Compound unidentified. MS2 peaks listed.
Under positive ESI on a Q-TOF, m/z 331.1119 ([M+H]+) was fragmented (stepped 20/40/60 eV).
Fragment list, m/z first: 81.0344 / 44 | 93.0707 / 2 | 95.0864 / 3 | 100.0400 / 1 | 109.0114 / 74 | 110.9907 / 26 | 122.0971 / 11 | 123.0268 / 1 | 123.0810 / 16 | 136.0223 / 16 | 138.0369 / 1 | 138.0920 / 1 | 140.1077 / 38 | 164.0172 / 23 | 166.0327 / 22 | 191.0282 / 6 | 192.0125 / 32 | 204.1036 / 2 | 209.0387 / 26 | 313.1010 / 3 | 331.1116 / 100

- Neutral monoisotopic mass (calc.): 330.1038
- Which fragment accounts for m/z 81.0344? C5H5O+
- Chemical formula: C17H18N2O3S
- Which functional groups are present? amide, furan, thiophene
- Proposed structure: CC(CCc1ccco1)NC(=O)Cc1coc(-c2cccs2)n1
- Record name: N-[4-(furan-2-yl)butan-2-yl]-2-[2-(thiophen-2-yl)-1,3-oxazol-4-yl]acetamide
